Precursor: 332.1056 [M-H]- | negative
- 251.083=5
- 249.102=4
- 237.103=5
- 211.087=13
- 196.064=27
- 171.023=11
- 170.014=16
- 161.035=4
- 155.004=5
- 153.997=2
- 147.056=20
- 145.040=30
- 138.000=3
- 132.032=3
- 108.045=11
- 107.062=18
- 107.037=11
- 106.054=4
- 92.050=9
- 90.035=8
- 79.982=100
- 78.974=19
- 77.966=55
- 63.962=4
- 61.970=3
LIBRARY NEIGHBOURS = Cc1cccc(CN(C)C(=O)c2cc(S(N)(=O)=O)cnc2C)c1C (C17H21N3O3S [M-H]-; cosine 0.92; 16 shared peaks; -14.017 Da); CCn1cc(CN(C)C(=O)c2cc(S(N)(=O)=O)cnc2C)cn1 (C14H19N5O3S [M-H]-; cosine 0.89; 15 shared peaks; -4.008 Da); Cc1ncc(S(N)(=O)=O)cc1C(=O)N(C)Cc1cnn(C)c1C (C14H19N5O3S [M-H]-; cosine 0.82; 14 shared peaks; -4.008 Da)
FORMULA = C16H19N3O3S
FRAGMENTS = 145.040 C8H5N2O-, 79.982 H2NO2S-, 77.966 NO2S-
SMILES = Cc1ccc(CN(C)C(=O)c2cc(S(N)(=O)=O)cnc2C)cc1
INSTRUMENT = Bruker timsTOF Pro 2
COLLISION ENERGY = 60 eV
CCS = 182.6
